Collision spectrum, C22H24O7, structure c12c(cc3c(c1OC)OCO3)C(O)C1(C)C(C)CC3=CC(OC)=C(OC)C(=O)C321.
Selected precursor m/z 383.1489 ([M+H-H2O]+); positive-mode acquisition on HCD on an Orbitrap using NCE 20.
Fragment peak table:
{165.0544,3 | 298.0838,6 | 313.1066,39 | 325.1425,4 | 326.0784,8 | 341.1013,100 | 355.1532,15 | 383.1478,3}
